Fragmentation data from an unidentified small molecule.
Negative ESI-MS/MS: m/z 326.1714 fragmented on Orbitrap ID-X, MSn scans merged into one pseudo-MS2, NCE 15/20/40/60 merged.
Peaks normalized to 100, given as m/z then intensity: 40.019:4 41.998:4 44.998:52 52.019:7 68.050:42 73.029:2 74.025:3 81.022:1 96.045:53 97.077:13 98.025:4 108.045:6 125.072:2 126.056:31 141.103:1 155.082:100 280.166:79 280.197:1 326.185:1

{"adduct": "[M+HCOO]-", "neutral_mass": "281.1739", "precursor_ion": "C15H24N3O5-", "fragments": "280.166 C14H22N3O3-; 155.082 C7H11N2O2-; 96.045 C5H6NO-", "neutral_losses": "CH2O2 (formic acid from the adduct) to 280.166", "diagnostic_ions": "41.998 = cyanate", "formula": "C14H23N3O3", "rdbe": "5", "groups": "lactam, urea, piperidine", "smiles": "O1CC(=O)NC12CCN(C(=O)NC1CCCCC1)CC2"}
